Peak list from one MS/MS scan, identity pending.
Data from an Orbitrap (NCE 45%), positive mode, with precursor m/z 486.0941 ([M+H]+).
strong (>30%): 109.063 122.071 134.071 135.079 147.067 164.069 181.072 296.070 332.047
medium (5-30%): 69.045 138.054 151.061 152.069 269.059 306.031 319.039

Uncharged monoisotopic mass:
485.0882
The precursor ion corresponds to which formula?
C20H18Cl2N9O2+
Annotate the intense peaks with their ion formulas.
332.047 C15H12Cl2N5+, 181.072 C7H9N4O2+, 135.079 C7H9N3+, 134.071 C7H8N3+, 122.071 C6H8N3+
Fragment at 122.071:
C6H8N3+
If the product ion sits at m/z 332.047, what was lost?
C5H6N4O2
Identify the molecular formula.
C20H17Cl2N9O2
Compute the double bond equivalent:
16
What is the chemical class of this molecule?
Pyrimidines and pyrimidine derivatives
Substructures:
aniline nitrogen; nitro; benzene ring; pyridine; imidazole; pyrimidine; aryl chloride
What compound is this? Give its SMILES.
c1cc(NCCNc2ncc(-n3ccnc3)c(-c3ccc(Cl)cc3Cl)n2)nc(N)c1[N+](=O)[O-]
